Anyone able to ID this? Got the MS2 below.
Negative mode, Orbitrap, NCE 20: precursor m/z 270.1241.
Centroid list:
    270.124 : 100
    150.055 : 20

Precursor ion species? [M-H]-. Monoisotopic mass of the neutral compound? 271.1321. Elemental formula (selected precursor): C15H16N3O2-. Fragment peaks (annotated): 150.055 C8H8NO2-. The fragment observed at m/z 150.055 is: C8H8NO2-. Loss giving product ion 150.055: C7H8N2. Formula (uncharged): C15H17N3O2. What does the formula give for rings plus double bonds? 9. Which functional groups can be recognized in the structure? amide; methoxy; benzene ring; imidazole. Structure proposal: COc1cccc(C(=O)NC2CCc3nc[nH]c3C2)c1.
